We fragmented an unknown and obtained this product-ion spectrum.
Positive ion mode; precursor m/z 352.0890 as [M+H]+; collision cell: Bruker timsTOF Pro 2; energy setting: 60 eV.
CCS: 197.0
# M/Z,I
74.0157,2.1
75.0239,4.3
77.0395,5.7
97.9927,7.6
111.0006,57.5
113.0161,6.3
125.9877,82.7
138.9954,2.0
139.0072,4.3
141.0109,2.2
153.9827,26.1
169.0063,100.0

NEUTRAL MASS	351.0808
PRECURSOR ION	C16H19ClN3O2S+
FRAGMENTS	113.0161 C4H5N2S+, 111.0006 C4H3N2S+, 97.9927 C3H2N2S+, 77.0395 C6H5+, 75.0239 C6H3+
DIAGNOSTIC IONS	77.0395 = phenyl
FORMULA	C16H18ClN3O2S
RDBE	9
GROUPS	amide; methoxy; secondary amine; benzene ring; piperidine; thiazole; aryl chloride
NAME	5-chloro-2-methoxy-N-[5-(piperidin-4-yl)-1,3-thiazol-2-yl]benzamide
SMILES	COc1ccc(Cl)cc1C(=O)Nc1ncc(C2CCNCC2)s1
